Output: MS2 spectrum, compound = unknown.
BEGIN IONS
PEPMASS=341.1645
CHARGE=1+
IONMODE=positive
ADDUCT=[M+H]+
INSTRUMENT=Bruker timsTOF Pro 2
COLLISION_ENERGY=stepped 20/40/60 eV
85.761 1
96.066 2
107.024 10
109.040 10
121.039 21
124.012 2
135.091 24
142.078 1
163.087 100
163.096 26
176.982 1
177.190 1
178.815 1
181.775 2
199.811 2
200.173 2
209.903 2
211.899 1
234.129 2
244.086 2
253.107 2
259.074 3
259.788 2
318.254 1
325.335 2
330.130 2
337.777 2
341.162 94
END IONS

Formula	C15H24N4O3S
Smiles	CC1CCn2cc(C(=O)N3CC(C)C(CS(N)(=O)=O)C3)nc2C1
